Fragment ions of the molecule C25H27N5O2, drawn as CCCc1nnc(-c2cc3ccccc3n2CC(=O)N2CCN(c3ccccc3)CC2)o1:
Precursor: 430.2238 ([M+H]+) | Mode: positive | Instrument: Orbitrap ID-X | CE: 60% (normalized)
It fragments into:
>30% at m/z 144.0442 [C9H6NO+], 171.0553 [C10H7N2O+], 240.1130 [C14H14N3O+].
5-30% at m/z 97.0759 [C5H9N2+], 116.0493 [C8H6N+], 172.0630 [C10H8N2O+].
<5% at m/z 70.0650 [C4H8N+], 161.0470.
